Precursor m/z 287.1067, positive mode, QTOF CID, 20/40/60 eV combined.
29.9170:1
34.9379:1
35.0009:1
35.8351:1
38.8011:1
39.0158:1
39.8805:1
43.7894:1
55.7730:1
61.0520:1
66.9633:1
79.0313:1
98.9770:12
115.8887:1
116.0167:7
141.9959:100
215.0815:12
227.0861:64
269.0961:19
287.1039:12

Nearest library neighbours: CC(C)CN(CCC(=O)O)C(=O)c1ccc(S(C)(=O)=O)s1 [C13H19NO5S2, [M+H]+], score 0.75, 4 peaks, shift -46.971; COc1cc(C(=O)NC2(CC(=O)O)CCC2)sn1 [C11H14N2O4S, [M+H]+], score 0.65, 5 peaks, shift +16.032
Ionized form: [M+H]+
Identify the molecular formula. C12H18N2O4S
Precursor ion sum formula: C12H19N2O4S+
SMILES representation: CC(C)CN(CCC(=O)O)C(=O)c1cc(OC)ns1
Compound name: 3-[1-(3-methoxy-1,2-thiazol-5-yl)-N-(2-methylpropyl)formamido]propanoic acid
